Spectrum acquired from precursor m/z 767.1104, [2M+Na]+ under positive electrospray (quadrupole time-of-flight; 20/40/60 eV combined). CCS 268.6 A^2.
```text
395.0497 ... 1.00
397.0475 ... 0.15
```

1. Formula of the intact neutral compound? C18H16N2O3S2
2. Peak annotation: 395.0497 C18H16N2NaO3S2+
